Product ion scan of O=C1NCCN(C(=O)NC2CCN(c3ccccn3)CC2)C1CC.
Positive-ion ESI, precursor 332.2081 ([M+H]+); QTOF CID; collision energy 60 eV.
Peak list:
peak 78.0348 I=22.6 (C5H4N+)
peak 80.0505 I=5.1 (C5H6N+)
peak 84.0814 I=2.9 (C5H10N+)
peak 87.0560 I=5.1 (C3H7N2O+)
peak 95.0614 I=3.1 (C5H7N2+)
peak 105.0457 I=5.4 (C6H5N2+)
peak 107.0611 I=100.0 (C6H7N2+)
peak 116.0499 I=2.9 (C8H6N+)
peak 117.0561 I=3.4 (C8H7N+)
peak 119.0614 I=5.1 (C7H7N2+)
peak 127.0881 I=4.2 (C6H11N2O+)
peak 132.0677 I=6.2 (C8H8N2+)
peak 133.0767 I=58.1 (C8H9N2+)
peak 159.0928 I=10.4 (C10H11N2+)
peak 161.1075 I=18.4 (C10H13N2+)
peak 204.1121 I=7.4 (C11H14N3O+)
